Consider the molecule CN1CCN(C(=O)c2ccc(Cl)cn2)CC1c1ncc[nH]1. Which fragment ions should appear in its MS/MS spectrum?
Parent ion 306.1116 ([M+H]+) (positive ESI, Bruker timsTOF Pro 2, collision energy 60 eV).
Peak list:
LARGE (>30%): 98.0847. MEDIUM (5-30%): 111.9956, 97.0769, 83.0616. SMALL (<5%): 208.0645, 126.0112, 69.0460.
